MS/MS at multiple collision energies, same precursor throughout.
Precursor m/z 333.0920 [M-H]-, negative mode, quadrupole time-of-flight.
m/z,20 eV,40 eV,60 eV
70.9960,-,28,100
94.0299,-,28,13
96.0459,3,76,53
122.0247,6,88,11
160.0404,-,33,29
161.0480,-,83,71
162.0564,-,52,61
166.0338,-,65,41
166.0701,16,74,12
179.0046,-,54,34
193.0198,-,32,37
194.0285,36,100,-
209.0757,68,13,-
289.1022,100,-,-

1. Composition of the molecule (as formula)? C16H18N2O4S
2. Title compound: 5-{[(2-cyclopentyl-4-methyl-1,3-thiazol-5-yl)formamido]methyl}furan-2-carboxylic acid
3. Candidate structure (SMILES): Cc1nc(C2CCCC2)sc1C(=O)NCc1ccc(C(=O)O)o1
